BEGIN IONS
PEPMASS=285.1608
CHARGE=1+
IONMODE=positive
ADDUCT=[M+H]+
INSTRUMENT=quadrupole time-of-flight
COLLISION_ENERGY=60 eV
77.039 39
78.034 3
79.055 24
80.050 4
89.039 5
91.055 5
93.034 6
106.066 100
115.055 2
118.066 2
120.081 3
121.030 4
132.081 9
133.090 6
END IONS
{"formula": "C17H20N2O2", "smiles": "CC(C)Nc1cccc(CNC(=O)c2cccc(O)c2)c1"}
